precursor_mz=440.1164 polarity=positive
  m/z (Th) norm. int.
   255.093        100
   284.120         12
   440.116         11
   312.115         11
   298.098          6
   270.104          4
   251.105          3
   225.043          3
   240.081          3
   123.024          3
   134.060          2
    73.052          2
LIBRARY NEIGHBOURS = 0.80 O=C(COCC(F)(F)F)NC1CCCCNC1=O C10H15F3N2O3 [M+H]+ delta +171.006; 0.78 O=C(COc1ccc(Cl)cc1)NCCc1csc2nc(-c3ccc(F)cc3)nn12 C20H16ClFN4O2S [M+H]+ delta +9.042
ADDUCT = [M+H]+
FORMULA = C23H19ClFN3O3
FRAGMENTS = 298.098 C16H13FN3O2+; 284.120 C16H15FN3O+; 255.093 C15H12FN2O+
RDBE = 15
SMILES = CC(=NNC(=O)COc1ccccc1Cl)c1ccc(NC(=O)c2cccc(F)c2)cc1
NAME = N-(4-{N-[(2-chlorophenoxy)acetyl]ethanehydrazonoyl}phenyl)-3-fluorobenzamide
INSTRUMENT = Orbitrap ID-X
COLLISION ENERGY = 30% (normalized)
